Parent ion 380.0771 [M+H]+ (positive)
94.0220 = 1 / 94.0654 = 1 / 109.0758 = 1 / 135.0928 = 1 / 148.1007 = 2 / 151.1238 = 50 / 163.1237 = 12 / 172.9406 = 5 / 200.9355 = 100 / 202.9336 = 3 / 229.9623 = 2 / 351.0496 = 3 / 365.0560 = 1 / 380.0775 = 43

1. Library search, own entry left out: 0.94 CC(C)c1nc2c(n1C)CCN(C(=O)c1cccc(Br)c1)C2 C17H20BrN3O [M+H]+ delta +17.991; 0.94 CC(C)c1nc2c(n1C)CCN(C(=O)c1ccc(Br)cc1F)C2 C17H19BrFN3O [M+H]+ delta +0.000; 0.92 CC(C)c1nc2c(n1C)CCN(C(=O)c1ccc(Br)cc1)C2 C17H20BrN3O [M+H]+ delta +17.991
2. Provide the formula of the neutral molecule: C17H19BrFN3O
3. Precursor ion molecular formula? C17H20BrFN3O+
4. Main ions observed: 351.0496 C16H17BrFN2O+, 200.9355 C7H3BrFO+, 172.9406 C6H3BrF+
5. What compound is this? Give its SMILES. CC(C)c1nc2c(n1C)CCN(C(=O)c1ccc(Br)c(F)c1)C2
6. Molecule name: 5-(4-bromo-3-fluorobenzoyl)-1-methyl-2-(propan-2-yl)-1H,4H,5H,6H,7H-imidazo[4,5-c]pyridine
7. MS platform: Bruker timsTOF Pro 2
8. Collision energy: 40 eV
9. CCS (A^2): 187.5
